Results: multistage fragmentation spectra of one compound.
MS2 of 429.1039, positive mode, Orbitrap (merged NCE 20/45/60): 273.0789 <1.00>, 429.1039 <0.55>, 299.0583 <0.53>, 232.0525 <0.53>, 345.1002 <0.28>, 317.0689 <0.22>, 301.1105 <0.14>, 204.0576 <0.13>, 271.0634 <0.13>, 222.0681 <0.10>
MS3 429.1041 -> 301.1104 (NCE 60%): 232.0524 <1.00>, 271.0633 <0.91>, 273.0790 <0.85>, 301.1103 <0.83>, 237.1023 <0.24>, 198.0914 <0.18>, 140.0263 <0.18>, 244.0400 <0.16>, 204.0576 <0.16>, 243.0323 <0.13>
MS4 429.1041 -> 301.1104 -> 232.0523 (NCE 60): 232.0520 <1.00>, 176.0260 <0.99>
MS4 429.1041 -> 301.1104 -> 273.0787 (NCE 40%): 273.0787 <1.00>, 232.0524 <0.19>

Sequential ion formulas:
C22H22ClN2O3S+ -(C5H4O2S)-> C17H18ClN2O+ -(C4H7N)-> C13H11ClNO+
C22H22ClN2O3S+ -(C5H4O2S)-> C17H18ClN2O+ -(C2H4)-> C15H14ClN2O+
1. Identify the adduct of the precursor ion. [M+H]+
2. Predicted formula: C22H21ClN2O3S
3. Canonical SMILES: CCOC(=O)C1=C(N)N(c2ccc(Cl)cc2)C2=C(C(=O)CCC2)C1c1cccs1
